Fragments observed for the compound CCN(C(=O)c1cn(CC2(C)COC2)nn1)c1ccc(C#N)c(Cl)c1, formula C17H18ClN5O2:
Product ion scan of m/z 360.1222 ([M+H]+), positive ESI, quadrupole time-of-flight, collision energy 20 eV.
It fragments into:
major (over 30%) at m/z 360.123; 260.060; 180.077.
moderate (5 to 30%) at m/z 297.146; 267.137; 266.130; 262.075; 233.049; 226.098; 225.091; 221.049; 213.090; 112.076; 85.066.
minor (up to 5%) at m/z 249.103; 248.060.
